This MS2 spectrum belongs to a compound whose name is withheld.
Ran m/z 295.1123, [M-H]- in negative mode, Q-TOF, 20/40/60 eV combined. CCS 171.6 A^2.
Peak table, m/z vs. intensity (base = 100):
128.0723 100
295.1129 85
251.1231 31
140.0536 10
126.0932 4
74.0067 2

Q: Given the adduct [M-H]-, what is the neutral mass? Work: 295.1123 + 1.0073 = 296.1196 Da.
Taking C14H20N2O3S from the 35 candidates at 10 ppm (+0.4 ppm error, RDBE 6).
Sub-formulas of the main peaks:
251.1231 C13H19N2OS-, loss of carbon dioxide (CO2)
140.0536 C7H10NS-, loss of C7H9NO3
128.0723 C6H10NO2-, loss of C8H9NOS
126.0932 C7H12NO-, loss of C7H7NO2S
Substructures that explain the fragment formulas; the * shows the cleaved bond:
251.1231 *C1CCCN(C(=O)CCCc2csc(C)n2)C1
140.0536 *CCCc1csc(C)n1
128.0723 *N1CCCC(C(=O)O)C1
126.0932 *CC(=O)N1CCCC(*)C1
Formula C14H20N2O3S - structure Cc1nc(CCCC(=O)N2CCCC(C(=O)O)C2)cs1.
